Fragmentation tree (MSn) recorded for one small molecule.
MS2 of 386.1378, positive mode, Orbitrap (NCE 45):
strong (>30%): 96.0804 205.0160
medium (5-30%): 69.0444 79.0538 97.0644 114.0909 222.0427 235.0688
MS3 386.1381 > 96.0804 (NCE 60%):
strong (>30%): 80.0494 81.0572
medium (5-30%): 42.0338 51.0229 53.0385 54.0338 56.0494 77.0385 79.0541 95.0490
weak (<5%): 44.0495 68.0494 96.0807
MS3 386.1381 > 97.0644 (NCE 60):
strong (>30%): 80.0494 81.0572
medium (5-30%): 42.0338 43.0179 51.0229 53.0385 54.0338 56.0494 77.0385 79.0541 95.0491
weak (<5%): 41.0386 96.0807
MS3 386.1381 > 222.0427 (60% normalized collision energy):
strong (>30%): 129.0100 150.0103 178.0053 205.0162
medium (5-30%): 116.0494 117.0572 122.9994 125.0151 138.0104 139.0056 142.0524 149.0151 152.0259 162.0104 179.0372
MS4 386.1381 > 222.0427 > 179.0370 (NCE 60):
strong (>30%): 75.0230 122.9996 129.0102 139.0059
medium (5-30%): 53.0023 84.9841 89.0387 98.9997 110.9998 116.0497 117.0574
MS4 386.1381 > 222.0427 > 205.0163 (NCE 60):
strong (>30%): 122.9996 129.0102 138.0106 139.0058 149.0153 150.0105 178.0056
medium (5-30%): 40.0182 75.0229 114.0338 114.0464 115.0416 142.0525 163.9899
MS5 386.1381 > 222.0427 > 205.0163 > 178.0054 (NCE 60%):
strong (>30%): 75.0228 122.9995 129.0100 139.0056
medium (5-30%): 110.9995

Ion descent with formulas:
C19H21ClN5O2+ -(C13H11ClN4O2)-> C6H10N+
C19H21ClN5O2+ -(C13H12ClN5O)-> C6H9O+
C19H21ClN5O2+ -(C9H12N2O)-> C10H9ClN3O+ -(CHNO)-> C9H8ClN2+
C19H21ClN5O2+ -(C9H12N2O)-> C10H9ClN3O+ -(H3N)-> C10H6ClN2O+ -(CHN)-> C9H5ClNO+
ADDUCT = [M+H]+
FORMULA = C19H20ClN5O2
SMILES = O=C(NC1CC(Cn2ccnc2)CC1O)c1cn[nH]c1-c1ccc(Cl)cc1
